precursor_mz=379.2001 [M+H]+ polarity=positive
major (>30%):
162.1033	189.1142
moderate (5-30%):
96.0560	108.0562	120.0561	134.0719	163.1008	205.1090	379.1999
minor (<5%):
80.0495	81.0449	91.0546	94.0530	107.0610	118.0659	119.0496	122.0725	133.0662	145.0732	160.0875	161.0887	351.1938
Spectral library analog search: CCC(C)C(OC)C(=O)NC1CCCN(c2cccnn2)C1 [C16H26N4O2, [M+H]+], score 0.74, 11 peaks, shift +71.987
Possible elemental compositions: C17H27N6O2P (-1.3 ppm), C16H31N2O6P (+2.2 ppm), C19H22N8O (+3.1 ppm), C11H26N10O3S (+4.8 ppm), C18H34O4S2 (+7.9 ppm); 62 CHNOPSFCl formulas within 10 ppm
Anyone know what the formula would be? C19H22N8O
Detected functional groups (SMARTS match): amide; benzene ring; piperidine
SMILES: Cc1ccc(-c2nnn(CC(=O)NC3CCCN(c4cccnn4)C3)n2)cc1
Instrument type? Bruker timsTOF Pro 2
CE: stepped 20/40/60 eV
CCS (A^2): 183.9
